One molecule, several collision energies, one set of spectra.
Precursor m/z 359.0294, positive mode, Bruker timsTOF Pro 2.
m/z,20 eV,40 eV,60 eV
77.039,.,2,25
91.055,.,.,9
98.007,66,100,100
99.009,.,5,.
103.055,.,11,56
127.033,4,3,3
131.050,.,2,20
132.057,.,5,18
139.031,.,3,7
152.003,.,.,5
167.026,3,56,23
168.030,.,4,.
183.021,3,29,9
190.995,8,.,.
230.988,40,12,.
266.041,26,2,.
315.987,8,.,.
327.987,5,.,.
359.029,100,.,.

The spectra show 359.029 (C14H16ClN2O3S2+) as the strongest signal at low energy, with 98.007 (C4H4NS+) taking its place at high energy.
Q: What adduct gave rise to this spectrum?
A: [M+H]+
Q: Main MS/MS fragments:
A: 230.988 C9H8ClO3S+, 167.026 C9H8ClO+, 131.050 C9H7O+, 103.055 C8H7+, 98.007 C4H4NS+, 77.039 C6H5+
Q: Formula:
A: C14H15ClN2O3S2
Q: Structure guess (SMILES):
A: CC1Cc2cc(S(=O)(=O)N(C)Cc3nccs3)cc(Cl)c2O1
